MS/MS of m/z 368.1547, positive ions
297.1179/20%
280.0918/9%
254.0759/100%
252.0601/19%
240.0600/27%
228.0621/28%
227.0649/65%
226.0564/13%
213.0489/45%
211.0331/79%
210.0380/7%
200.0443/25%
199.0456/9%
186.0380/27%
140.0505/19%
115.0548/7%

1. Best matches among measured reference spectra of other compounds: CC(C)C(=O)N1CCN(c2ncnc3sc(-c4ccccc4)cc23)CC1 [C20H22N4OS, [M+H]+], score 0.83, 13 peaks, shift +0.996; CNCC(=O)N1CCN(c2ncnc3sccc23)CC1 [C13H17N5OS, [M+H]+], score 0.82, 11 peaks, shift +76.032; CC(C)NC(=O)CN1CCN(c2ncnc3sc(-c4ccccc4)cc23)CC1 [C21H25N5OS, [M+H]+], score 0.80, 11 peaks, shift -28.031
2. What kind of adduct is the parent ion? [M+H]+
3. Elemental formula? C19H21N5OS
4. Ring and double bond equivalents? 12
5. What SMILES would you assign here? CCNC(=O)N1CCN(c2ncnc3sc(-c4ccccc4)cc23)CC1
6. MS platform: Bruker timsTOF Pro 2
7. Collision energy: 60 eV
8. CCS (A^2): 192.1
